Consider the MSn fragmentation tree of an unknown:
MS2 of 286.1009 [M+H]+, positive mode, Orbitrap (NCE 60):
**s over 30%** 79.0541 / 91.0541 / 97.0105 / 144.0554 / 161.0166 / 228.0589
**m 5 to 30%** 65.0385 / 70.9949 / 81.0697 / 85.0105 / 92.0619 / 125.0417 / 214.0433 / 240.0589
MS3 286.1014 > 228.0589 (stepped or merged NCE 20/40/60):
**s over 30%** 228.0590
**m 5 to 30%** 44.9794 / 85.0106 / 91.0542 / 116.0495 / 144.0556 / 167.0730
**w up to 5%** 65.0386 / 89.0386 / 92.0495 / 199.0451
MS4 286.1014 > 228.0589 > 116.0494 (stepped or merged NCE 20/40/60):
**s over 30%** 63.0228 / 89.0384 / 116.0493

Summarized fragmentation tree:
C15H16N3OS+ -(C3H6O)-> C12H10N3S+
{"formula": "C15H15N3OS", "smiles": "c1ccc2c(-c3nc(C4CCOCC4)cs3)n[nH]c2c1"}
